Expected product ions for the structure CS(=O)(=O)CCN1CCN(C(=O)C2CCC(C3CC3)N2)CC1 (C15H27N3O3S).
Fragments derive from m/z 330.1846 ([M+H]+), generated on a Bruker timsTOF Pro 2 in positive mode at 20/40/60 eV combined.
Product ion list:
67.054 5
68.050 6
77.039 5
82.065 4
91.055 6
93.070 10
99.092 10
108.081 5
110.097 77
193.101 50
195.097 3
330.185 100
